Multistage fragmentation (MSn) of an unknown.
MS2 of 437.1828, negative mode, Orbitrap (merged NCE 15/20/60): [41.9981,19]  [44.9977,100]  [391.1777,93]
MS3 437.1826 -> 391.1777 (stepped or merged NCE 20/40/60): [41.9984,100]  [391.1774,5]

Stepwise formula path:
C23H25N4O5- -(CH2O2)-> C22H23N4O3-
{"adduct": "[M+HCOO]-", "formula": "C22H24N4O3", "smiles": "c1cc(C(=O)N(C)Cc2ccc(C(=O)NC3CC3)cc2)cc(N2CCNC2=O)c1"}
